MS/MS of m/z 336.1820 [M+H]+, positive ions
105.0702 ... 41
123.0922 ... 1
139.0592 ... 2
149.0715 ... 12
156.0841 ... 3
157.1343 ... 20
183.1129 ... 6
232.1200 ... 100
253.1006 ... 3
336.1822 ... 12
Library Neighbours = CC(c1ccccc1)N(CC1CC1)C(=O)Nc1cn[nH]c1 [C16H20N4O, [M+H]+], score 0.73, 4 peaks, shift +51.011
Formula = C19H21N5O
Smiles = CC(c1ccccc1)n1cc(NC(=O)c2cn(C)nc2C2CC2)cn1
Name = 3-cyclopropyl-1-methyl-N-[1-(1-phenylethyl)-1H-pyrazol-4-yl]-1H-pyrazole-4-carboxamide
Instrument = Bruker timsTOF Pro 2
Collision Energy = 20 eV
Ccs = 190.3
